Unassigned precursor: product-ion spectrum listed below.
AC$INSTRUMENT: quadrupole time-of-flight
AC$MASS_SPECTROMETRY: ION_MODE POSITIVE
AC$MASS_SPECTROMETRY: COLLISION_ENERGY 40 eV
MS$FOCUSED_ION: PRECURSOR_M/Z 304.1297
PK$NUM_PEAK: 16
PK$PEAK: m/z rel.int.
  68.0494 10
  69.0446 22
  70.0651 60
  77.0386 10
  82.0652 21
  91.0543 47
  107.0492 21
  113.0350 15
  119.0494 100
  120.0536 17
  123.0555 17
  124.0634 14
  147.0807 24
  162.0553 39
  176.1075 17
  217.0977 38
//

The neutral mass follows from [M+H]+ as 304.1297 - 1.0073 = 303.1224 Da.
37 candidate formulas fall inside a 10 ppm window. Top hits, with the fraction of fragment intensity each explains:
C15H17N3O4 +1.7 ppm, 100%
C10H18ClN7O2 +4.5 ppm, 88%
C9H18N7O3P +5.1 ppm, 100%
C13H14FN7O -6.5 ppm, 93%
Fragment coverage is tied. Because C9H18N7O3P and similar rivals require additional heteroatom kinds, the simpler C15H17N3O4 is chosen (+1.7 ppm; RDBE 9).
Fragments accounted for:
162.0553 C9H8NO2+, loss of C6H10N2O2
147.0807 C10H11O+, loss of C5H7N3O3
119.0494 C8H7O+, loss of C7H11N3O3
107.0492 C7H7O+, loss of C8H11N3O3
91.0543 C7H7+, loss of C8H11N3O4
70.0651 C4H8N+, loss of C11H10N2O4; pyrrolinium (proline/pyrrolidine immonium)
69.0446 C3H5N2+, loss of C12H13NO4
Fragment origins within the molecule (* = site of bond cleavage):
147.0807 *CCC(C*)Oc1ccccc1
107.0492 *C(*)Oc1ccccc1
70.0651 *C1CCN(*)C1
Confirmed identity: 5-methyl-3-{2-oxo-2-[(3S)-3-phenoxypyrrolidin-1-yl]ethyl}-2,3-dihydro-1,3,4-oxadiazol-2-one, C15H17N3O4, Cc1nn(CC(=O)N2CCC(Oc3ccccc3)C2)c(=O)o1
